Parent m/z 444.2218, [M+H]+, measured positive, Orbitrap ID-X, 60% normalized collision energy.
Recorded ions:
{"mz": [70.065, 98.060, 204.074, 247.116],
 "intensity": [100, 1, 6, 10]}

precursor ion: C20H29F3N5O3+
formula: C20H28F3N5O3
groups: amide; aniline nitrogen; carbamate; piperazine; pyrrolidine; pyrimidine; trifluoromethyl
smiles: Cc1nc(N2CCN(C(=O)C3CCCN3C(=O)OC(C)(C)C)CC2)cc(C(F)(F)F)n1
